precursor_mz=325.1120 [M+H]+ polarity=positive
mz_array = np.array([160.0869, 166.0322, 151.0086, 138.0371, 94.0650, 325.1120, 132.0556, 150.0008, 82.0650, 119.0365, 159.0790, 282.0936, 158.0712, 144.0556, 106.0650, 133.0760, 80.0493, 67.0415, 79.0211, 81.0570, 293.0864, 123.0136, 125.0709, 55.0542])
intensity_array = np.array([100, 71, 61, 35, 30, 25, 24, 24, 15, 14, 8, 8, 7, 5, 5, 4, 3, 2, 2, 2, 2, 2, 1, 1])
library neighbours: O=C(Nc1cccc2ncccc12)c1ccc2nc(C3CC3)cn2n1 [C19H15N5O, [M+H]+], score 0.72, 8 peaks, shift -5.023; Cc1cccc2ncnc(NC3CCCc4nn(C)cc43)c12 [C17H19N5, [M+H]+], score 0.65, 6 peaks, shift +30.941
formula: C17H16N4OS
smiles: CSc1ccccc1NC(=O)c1ccc2nc(C3CC3)cn2n1
instrument: Orbitrap ID-X
collision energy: NCE 45
